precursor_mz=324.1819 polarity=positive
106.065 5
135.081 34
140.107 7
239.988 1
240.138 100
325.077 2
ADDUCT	[M+H]+
CANDIDATE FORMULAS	C18H21N5O (0.0 ppm), C10H22F5N5O (+0.5 ppm), C17H25NO5 (+4.2 ppm); 11 CHNOPSFCl formulas within 5 ppm
FORMULA	C18H21N5O
PRECURSOR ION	C18H22N5O+
SMILES	c1(NCc2ccc(NCc3ccc(OCC)cc3)cc2)ncn[nH]1
INSTRUMENT	Orbitrap ID-X
COLLISION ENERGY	NCE 15%
